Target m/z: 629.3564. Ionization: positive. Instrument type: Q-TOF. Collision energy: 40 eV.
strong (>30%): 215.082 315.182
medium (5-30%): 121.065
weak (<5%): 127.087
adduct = [2M+H]+
formula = C17H22N4O2
precursor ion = C34H45N8O4+
fragments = 315.182 C17H23N4O2+; 215.082 C12H11N2O2+; 121.065 C8H9O+
smiles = COc1ccc(Cn2cc(C(=O)N3CCC(CN)C3)cn2)cc1
